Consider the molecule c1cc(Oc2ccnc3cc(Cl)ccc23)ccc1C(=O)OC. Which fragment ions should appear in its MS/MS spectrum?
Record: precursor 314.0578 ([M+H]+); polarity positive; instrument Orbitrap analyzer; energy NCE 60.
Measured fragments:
mz,intensity,formula
75.0228,4,C6H3+
95.0489,5,C6H7O+
103.0176,7,C7H3O+
111.0439,3,C6H7O2+
119.0125,3,C7H3O2+
120.0204,6,
135.0439,3,C8H7O2+
163.0181,23,
179.0132,3,
180.0209,100,C9H7ClNO+
191.0729,3,C14H9N+
195.0079,3,
214.0418,3,
219.0679,3,C15H9NO+
220.0756,3,C15H10NO+
226.0416,5,C14H9ClN+
227.0497,3,
254.0365,43,C15H9ClNO+
255.0444,7,C15H10ClNO+
314.0576,42,C17H13ClNO3+
